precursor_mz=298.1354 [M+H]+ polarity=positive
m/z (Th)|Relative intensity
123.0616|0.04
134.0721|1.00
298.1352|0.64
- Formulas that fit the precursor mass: C19H20ClN (-1.0 ppm), C17H16FN3O (+1.3 ppm), C7H14F3N9O (+2.6 ppm), C10H21FN3O4P (+9.3 ppm); 26 CHNOPSFCl formulas within 10 ppm
- What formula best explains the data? C17H16FN3O
- Which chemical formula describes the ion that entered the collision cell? C17H17FN3O+
- Label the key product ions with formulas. 123.0616 C8H8F+
- Output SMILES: CC(CC(=O)Nc1nc2ccccc2[nH]1)c1ccc(F)cc1
- MS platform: Bruker timsTOF Pro 2
- CE: 20 eV
- Collision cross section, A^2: 166.5
